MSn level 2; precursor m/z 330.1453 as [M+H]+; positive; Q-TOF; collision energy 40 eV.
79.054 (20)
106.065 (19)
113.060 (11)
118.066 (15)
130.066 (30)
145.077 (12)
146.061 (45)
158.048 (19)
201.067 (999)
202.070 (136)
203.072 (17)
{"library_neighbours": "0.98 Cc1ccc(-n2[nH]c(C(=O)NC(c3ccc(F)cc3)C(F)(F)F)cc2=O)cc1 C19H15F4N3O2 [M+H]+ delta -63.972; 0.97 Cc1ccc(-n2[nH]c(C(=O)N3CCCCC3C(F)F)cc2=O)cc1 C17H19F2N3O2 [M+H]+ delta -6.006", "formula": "C17H19N3O4", "rdbe": "10", "smiles": "Cc1ccc(-n2[nH]c(C(=O)NC3(C(=O)OC)CCC3)cc2=O)cc1"}
